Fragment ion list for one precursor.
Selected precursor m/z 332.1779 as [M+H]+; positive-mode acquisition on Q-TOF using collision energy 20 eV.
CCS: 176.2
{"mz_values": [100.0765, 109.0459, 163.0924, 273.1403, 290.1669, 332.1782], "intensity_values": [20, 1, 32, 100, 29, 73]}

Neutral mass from [M+H]+: 332.1779 - 1.0073 = 331.1706 Da.
Taking C18H22FN3O2 from the 36 candidates at 10 ppm (+3.1 ppm error, RDBE 9).
Working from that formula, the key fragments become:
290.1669 C16H21FN3O+, loss of ketene (C2H2O)
273.1403 C16H18FN2O+, loss of C2H5NO
163.0924 C11H12F+, loss of C7H11N3O2
100.0765 C5H10NO+, loss of C13H13FN2O
Likely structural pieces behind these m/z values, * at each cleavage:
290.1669 *NC(C)(C)c1noc(C2(c3ccc(F)cc3)CCCC2)n1
273.1403 *C(C)(C)c1noc(C2(c3ccc(F)cc3)CCCC2)n1
163.0924 *C1(c2ccc(F)cc2)CCCC1
100.0765 *C(C)(C)NC(C)=O
Identity: N-(2-{5-[1-(4-fluorophenyl)cyclopentyl]-1,2,4-oxadiazol-3-yl}propan-2-yl)acetamide, C18H22FN3O2, structure c1cc(F)ccc1C1(c2nc(C(C)(C)NC(C)=O)no2)CCCC1.
